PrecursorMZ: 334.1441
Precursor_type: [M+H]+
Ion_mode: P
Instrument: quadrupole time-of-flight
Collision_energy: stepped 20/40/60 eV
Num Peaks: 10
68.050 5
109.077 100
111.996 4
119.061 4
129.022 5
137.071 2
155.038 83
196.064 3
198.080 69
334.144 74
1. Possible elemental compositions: C16H20ClN5O (+3.6 ppm), C11H25F2N3O2S2 (+3.6 ppm), C10H25ClFN5O2S (-10.0 ppm); 55 CHNOPSFCl formulas within 10 ppm
2. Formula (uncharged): C16H20ClN5O
3. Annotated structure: Cc1n[nH]c(C)c1CC(=O)N1CCN(c2ncccc2Cl)CC1
